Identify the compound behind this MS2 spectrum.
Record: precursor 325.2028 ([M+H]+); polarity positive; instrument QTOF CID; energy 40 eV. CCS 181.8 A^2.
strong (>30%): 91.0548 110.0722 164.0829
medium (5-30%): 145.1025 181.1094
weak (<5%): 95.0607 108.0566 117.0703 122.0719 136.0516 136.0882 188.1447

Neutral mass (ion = [M+H]+): 325.2028 - 1.0073 = 324.1955 Da.
Mass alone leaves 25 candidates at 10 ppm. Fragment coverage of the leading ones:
C19H24N4O +1.6 ppm, 100%
C16H25FN4O2 -1.9 ppm, 100%
C19H32S2 +3.0 ppm, 57%
C12H21FN10 +6.3 ppm, 75%
C16H28N4OS -8.8 ppm, 100%
Parsimony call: C19H24N4O (+1.6 ppm, RDBE 10) beats C16H25FN4O2, which covers the fragments equally but needs more heteroatom kinds.
The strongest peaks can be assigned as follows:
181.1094 C8H13N4O+, loss of C11H12
164.0829 C8H10N3O+, loss of C11H15N
145.1025 C11H13+, loss of C8H12N4O
136.0882 C7H10N3+, loss of C12H15NO
136.0516 C6H6N3O+, loss of C13H19N
122.0719 C6H8N3+, loss of C13H17NO
110.0722 C5H8N3+, loss of C14H17NO
108.0566 C5H6N3+, loss of C14H19NO
91.0548 C7H7+, loss of C12H18N4O; benzyl/tropylium
Candidate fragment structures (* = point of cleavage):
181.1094 *NC1CCN(c2cnn(C)c2)C1=O
164.0829 *C1CCN(c2cnn(C)c2)C1=O
145.1025 *C1CCCC1c1ccccc1
136.0516 *CN(C(*)=O)c1cnn(C)c1
Record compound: 1-(1-methyl-1H-pyrazol-4-yl)-3-[(2-phenylcyclopentyl)amino]pyrrolidin-2-one [C19H24N4O] Cn1cc(N2CCC(NC3CCCC3c3ccccc3)C2=O)cn1
Without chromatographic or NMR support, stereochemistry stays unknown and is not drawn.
